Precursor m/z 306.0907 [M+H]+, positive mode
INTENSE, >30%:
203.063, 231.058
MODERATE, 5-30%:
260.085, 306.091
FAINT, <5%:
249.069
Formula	C14H15N3O3S
Fragments	260.085 C13H14N3OS+; 231.058 C12H11N2OS+; 203.063 C11H11N2S+
Smiles	Nc1c(C(=O)NCC(=O)O)sc2nc3c(cc12)CCCC3
Instrument	Orbitrap ID-X
Collision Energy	NCE 45%
